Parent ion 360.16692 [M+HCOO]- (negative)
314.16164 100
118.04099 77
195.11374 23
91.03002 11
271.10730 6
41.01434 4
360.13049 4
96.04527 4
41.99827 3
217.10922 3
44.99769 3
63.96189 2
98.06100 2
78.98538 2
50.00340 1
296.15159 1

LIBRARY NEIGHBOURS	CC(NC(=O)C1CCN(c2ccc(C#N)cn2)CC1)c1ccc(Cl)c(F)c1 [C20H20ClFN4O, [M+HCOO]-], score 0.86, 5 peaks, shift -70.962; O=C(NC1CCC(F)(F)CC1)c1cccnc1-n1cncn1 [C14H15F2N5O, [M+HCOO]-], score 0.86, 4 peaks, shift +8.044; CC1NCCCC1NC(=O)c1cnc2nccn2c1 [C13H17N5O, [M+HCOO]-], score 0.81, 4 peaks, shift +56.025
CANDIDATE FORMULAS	C15H25NO6 (+1.7 ppm), C16H21N5O2 (-2.6 ppm), C8H23ClFN9O (-3.5 ppm), C10H26ClN5O4 (+4.4 ppm); 12 CHNOPSFCl formulas within 5 ppm
FORMULA	C16H21N5O2
SMILES	CC(C)C(NC(=O)C1CCCC(=O)N1)c1nnc2ccccn12
INSTRUMENT	Orbitrap ID-X, MSn scans merged into one pseudo-MS2
COLLISION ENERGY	stepped or merged NCE 15/20/40/60
